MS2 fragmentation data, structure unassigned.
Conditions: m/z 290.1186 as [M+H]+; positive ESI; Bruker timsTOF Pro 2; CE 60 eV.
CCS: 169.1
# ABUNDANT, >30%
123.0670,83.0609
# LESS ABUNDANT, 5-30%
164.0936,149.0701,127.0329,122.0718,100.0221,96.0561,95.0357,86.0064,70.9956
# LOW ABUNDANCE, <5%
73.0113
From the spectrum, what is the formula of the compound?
C12H15N7S
Best-matching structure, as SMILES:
n1c(CNc2cc(CC)nc3ncnn23)csc1NC
